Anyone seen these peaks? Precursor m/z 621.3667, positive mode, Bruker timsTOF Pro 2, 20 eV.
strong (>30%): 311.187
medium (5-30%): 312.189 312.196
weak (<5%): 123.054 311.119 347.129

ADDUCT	[2M+H]+
FORMULA	C18H22N4O
PRECURSOR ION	C36H45N8O2+
SMILES	CCn1cc(C(=O)N2CC3CCCN3Cc3ccccc32)cn1
